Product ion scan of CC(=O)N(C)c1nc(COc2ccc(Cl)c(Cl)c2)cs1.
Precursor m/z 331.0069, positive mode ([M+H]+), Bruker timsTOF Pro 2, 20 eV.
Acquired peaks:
127.033 0.178 C5H7N2S+
128.017 0.094 C5H6NOS+
169.044 1.000 C7H9N2OS+
331.007 0.043 C13H13Cl2N2O2S+
